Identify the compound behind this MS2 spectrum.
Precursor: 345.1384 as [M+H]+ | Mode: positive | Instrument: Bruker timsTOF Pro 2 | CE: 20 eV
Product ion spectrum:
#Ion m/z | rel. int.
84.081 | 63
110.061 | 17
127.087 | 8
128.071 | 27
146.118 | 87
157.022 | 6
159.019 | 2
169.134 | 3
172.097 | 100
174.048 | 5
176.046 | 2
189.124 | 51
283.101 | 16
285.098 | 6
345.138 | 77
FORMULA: C16H22ClFN2O3
GROUPS: alcohol; urea; benzene ring; piperidine; aryl fluoride; aryl chloride
SMILES: CC(NC(=O)N1CCCC(OCCO)C1)c1c(F)cccc1Cl
